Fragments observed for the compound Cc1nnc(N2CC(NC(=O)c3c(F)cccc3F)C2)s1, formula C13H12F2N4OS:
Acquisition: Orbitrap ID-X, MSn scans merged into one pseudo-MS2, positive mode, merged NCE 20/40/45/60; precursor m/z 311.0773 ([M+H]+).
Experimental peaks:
	mz 54.0337 intens 6
	mz 57.9746 intens 5
	mz 63.0229 intens 43
	mz 71.9900 intens 5
	mz 86.0057 intens 15
	mz 93.0134 intens 5
	mz 95.0601 intens 6
	mz 99.0009 intens 8
	mz 100.0180 intens 5
	mz 113.0173 intens 12
	mz 116.0274 intens 5
	mz 127.0352 intens 8
	mz 128.0275 intens 6
	mz 133.0446 intens 5
	mz 140.0304 intens 5
	mz 141.0145 intens 65
	mz 141.0257 intens 28
	mz 153.0509 intens 5
	mz 154.0432 intens 55
	mz 311.0773 intens 100
